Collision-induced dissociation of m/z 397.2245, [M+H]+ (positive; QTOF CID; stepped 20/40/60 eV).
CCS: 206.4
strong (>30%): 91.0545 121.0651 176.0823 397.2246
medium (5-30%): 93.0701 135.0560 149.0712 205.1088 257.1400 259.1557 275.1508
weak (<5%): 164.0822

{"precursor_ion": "C22H29N4O3+", "formula": "C22H28N4O3", "smiles": "COc1ccccc1COC1CCN(Cc2nc(N)c3c(C)c(C)oc3n2)CC1", "name": "2-({4-[(2-methoxyphenyl)methoxy]piperidin-1-yl}methyl)-5,6-dimethylfuro[2,3-d]pyrimidin-4-amine"}
